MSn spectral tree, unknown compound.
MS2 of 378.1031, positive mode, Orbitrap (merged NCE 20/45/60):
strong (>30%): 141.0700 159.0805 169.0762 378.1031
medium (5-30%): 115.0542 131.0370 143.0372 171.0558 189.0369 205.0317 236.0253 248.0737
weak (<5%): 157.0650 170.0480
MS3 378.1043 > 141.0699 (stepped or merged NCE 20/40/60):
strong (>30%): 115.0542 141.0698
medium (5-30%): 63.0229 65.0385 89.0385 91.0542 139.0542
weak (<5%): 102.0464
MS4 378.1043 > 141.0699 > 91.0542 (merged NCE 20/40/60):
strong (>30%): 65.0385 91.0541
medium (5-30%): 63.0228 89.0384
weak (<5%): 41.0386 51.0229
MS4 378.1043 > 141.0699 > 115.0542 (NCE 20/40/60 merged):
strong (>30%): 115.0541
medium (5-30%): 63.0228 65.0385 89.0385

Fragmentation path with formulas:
C18H21ClN3O2S+ -(C7H12ClN3O2S)-> C11H9+ -(C4H2)-> C7H7+
C18H21ClN3O2S+ -(C7H12ClN3O2S)-> C11H9+ -(C2H2)-> C9H7+
1. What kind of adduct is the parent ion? [M+H]+
2. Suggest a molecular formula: C18H20ClN3O2S
3. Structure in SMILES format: Cc1c(Cl)c(C)nn1CCNS(=O)(=O)c1ccc2cc(C)ccc2c1
